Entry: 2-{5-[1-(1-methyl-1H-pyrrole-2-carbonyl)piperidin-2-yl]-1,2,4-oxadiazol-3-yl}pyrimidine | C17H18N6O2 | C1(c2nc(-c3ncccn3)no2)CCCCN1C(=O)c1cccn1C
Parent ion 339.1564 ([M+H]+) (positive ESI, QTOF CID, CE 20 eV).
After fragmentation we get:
       mz Intensity
-------------------
  108.045       100
  191.119        61
  230.105         7
